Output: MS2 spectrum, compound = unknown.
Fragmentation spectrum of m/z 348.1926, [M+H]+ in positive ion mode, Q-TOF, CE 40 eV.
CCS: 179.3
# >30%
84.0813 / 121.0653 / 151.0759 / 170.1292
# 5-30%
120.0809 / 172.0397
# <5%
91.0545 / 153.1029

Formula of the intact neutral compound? C18H25N3O4. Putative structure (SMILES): COc1ccc(CC(=O)N2CCCC(N3CCNC3=O)C2)c(OC)c1.
